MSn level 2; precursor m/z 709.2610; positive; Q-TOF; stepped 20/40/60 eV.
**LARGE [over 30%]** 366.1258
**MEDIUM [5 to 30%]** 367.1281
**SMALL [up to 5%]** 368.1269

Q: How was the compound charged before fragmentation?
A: [2M+Na]+
Q: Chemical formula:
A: C18H21N3O2S
